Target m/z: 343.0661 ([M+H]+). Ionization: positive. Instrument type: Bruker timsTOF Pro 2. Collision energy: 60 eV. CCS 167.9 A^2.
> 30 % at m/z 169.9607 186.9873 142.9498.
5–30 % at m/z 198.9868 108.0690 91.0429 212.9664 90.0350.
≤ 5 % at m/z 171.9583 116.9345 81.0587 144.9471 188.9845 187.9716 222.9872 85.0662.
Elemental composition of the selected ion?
C14H20BrN2O3+
Formula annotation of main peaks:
212.9664 C7H6BrN2O+; 198.9868 C7H8BrN2+; 186.9873 C6H8BrN2+; 169.9607 C6H5BrN+; 108.0690 C6H8N2+; 91.0429 C6H5N+; 90.0350 C6H4N+
Seeing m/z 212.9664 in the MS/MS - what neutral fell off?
C7H14O2
Elemental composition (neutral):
C14H19BrN2O3
Substructures:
amide; pyridine; aryl bromide
Resolved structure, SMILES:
Cc1nc(NC(=O)CCOCC2CCCO2)ccc1Br
